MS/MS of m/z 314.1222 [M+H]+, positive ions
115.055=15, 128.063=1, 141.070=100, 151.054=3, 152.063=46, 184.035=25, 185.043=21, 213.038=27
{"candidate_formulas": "C18H19NO2S (+4.1 ppm), C9H16N9O2P (-4.9 ppm), C15H23NO2S2 (-6.7 ppm), C14H23Cl2F2N (-8.4 ppm); 37 CHNOPSFCl formulas within 10 ppm", "formula": "C18H19NO2S", "fragments": "213.038 C13H9OS+; 185.043 C12H9S+; 184.035 C12H8S+", "smiles": "c1cccc2c1CCc1cc(C(=O)N3CCC(O)CC3)sc1-2", "instrument": "Bruker timsTOF Pro 2", "collision_energy": "60 eV"}
